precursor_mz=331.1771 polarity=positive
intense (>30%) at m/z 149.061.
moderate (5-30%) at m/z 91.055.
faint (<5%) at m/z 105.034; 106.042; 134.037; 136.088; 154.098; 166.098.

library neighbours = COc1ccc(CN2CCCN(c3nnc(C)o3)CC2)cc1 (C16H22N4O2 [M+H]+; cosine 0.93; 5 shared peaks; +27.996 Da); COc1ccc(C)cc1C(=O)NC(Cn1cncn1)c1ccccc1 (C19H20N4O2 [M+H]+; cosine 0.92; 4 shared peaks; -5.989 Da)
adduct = [M+H]+
neutral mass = 330.1692
formula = C17H22N4O3
fragments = 149.061 C9H9O2+; 91.055 C7H7+
smiles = COc1cc(C)ccc1C(=O)NCC1CCOC1c1nnc(C)[nH]1
name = 2-methoxy-4-methyl-N-{[(2S,3S)-2-(5-methyl-4H-1,2,4-triazol-3-yl)oxolan-3-yl]methyl}benzamide
instrument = Bruker timsTOF Pro 2
collision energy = 40 eV
ccs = 181.2
